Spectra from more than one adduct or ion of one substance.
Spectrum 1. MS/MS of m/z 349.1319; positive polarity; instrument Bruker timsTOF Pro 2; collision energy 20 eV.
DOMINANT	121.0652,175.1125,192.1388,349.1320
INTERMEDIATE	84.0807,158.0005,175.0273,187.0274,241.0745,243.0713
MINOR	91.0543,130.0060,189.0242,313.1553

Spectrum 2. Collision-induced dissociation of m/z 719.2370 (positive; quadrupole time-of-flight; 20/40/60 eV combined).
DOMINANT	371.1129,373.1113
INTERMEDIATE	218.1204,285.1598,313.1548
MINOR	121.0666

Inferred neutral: 348.1246 from 349.1319 as [M+H]+, 348.1239 from 719.2370 as [2M+Na]+
1. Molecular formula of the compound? C18H21ClN2O3
2. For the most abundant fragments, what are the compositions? from the [M+H]+ precursor, 241.0745 C11H14ClN2O2+, 192.1388 C12H18NO+, 175.1125 C12H15O+, 175.0273 C6H8ClN2O2+, 121.0652 C8H9O+
3. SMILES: O(C)c1ccccc1CC1CCCN1C(=O)Cc1c(C)noc1Cl
4. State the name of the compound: 2-(5-chloro-3-methyl-1,2-oxazol-4-yl)-1-{2-[(2-methoxyphenyl)methyl]pyrrolidin-1-yl}ethan-1-one
